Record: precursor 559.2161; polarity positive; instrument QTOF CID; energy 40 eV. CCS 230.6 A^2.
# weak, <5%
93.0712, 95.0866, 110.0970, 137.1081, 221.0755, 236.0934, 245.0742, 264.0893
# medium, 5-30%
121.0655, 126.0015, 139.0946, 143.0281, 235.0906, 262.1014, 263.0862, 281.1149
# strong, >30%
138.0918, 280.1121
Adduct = [2M+H]+
Formula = C13H17N3O2S
Smiles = Cc1cc(C(=O)NC2CCC(=O)NC2C2CC2)ns1
